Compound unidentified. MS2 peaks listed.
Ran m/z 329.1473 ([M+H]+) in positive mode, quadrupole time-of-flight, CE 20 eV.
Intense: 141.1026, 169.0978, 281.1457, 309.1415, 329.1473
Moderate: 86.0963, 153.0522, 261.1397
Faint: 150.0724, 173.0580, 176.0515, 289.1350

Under [M+H]+, neutral M equals 329.1473 - 1.0073 = 328.1400 Da.
Filtering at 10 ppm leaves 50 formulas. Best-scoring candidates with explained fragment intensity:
C16H19F3N2O2 +0.5 ppm, 99%
C11H25FN4O2S2 -0.8 ppm, 78%
C11H17FN8O3 -2.3 ppm, 79%
C19H18F2N2O +4.0 ppm, 82%
Result: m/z 169.0978 explained (C8H13N2O2+, C16H19F3N2O2); not explained (C19H18F2N2O).
The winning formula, C16H19F3N2O2, shows a +0.5 ppm deviation and RDBE 7.
My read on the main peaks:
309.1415 C16H19F2N2O2+, loss of hydrogen fluoride (FH)
281.1457 C15H19F2N2O+, loss of CHFO
261.1397 C15H18FN2O+, loss of CH2F2O
173.0580 C9H8F3+, loss of C7H12N2O2
169.0978 C8H13N2O2+, loss of C8H7F3
141.1026 C7H13N2O+, loss of C9H7F3O
86.0963 C5H12N+, loss of C11H8F3NO2; leucine/isoleucine immonium
Substructure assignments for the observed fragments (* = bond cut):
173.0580 *CC(c1ccccc1)C(F)(F)F
169.0978 *CN1C(=O)NC(C(C)CC)C1=O
86.0963 *NC(*)C(C)CC
Best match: (5S)-5-[(2S)-butan-2-yl]-3-(3,3,3-trifluoro-2-phenylpropyl)imidazolidine-2,4-dione (C16H19F3N2O2), SMILES CCC(C)C1NC(=O)N(CC(c2ccccc2)C(F)(F)F)C1=O
